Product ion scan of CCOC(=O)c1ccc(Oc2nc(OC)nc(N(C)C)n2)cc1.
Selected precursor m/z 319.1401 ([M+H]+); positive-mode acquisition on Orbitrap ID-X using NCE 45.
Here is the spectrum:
        mz  rel. int.        ion
   71.0603       0.29
   83.0239       0.08
   85.0759       0.22
   96.0555       0.15
  120.0444       0.03
  163.0264       0.07
  171.0878       0.04 C6H11N4O2+
  178.0500       0.10
  189.0295       0.04
  191.0815       0.41
  219.1131       0.04
  291.1092       1.00 C13H15N4O4+
  319.1404       0.12 C15H19N4O4+
